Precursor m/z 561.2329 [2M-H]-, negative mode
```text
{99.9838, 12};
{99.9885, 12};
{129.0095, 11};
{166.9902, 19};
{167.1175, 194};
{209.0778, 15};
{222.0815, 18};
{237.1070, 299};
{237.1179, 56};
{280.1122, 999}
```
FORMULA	C13H19N3O2S
SMILES	O=C(NCc1csc(=O)[nH]1)C1CCN(C2CC2)CC1
NAME	1-cyclopropyl-N-[(2-oxo-2,3-dihydro-1,3-thiazol-4-yl)methyl]piperidine-4-carboxamide
INSTRUMENT	Bruker timsTOF Pro 2
COLLISION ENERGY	40 eV
CCS	241.6
